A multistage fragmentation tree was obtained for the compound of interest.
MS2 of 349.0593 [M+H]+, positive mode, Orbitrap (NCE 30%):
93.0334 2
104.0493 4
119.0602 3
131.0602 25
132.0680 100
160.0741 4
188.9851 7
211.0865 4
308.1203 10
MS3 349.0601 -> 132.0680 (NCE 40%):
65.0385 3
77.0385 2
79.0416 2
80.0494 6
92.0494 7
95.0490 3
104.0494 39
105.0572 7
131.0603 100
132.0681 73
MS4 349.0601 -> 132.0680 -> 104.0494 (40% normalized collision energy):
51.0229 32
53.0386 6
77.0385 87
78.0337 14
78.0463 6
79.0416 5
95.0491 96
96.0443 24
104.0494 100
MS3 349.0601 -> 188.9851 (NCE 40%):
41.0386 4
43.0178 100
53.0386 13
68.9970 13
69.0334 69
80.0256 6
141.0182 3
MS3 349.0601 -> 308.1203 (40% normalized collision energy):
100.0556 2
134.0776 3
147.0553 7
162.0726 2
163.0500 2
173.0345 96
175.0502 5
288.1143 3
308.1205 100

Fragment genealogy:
C14H13N4O5S+ -(C8H8N4)-> C6H5O5S+
Formula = C14H12N4O5S
Smiles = Cc1oc(C(=O)O)cc1S(=O)(=O)Nc1ccccc1-n1ccnn1
